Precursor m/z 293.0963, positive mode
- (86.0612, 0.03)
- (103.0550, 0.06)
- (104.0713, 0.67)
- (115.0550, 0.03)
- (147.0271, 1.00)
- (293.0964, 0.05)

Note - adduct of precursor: [M+H]+. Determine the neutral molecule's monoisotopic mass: 292.0882. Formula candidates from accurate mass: C14H16N2O3S (+2.9 ppm), C9H17ClN6OS (+5.9 ppm), C7H16F3N4O3P (-7.5 ppm); 47 CHNOPSFCl formulas within 10 ppm. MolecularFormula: C14H16N2O3S. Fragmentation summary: 147.0271 C9H7S+, 104.0713 C4H10NO2+, 86.0612 C4H8NO+. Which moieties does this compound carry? alcohol; urea; benzene ring; thiophene. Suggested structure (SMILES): O=C(NCc1cc2ccccc2s1)NC1COCC1O. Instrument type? Bruker timsTOF Pro 2. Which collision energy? 20/40/60 eV combined. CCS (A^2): 164.3.
